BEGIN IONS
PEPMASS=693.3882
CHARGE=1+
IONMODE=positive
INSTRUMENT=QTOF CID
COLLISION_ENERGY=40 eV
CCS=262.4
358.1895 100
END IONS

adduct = [2M+Na]+
formula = C21H25N3O
fragments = 358.1895 C21H25N3NaO+
